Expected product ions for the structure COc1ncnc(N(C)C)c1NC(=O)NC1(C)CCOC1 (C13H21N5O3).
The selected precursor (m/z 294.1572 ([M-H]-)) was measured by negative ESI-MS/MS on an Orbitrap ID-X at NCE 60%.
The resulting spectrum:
137.0462/100;
123.0432/43;
152.0697/35;
122.0354/14;
110.0352/7;
138.0306/6;
109.0280/3
